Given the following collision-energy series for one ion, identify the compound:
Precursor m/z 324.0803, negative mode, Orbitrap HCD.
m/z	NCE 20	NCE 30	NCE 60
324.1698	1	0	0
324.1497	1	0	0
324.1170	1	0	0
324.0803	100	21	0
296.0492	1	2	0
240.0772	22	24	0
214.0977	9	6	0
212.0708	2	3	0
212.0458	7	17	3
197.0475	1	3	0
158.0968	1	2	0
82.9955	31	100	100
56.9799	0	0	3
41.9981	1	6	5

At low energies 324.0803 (C17H14N3O2S-) dominates the spectrum; 82.9955 (C4H3S-) does so at high energies.
1. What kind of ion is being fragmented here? [M-H]-
2. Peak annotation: 240.0772 C13H10N3O2-; 212.0458 C11H6N3O2-; 82.9955 C4H3S-
3. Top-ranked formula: C17H15N3O2S
4. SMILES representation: CCOc1ccc(-c2cccc(NC(=O)c3cccs3)c2)nn1
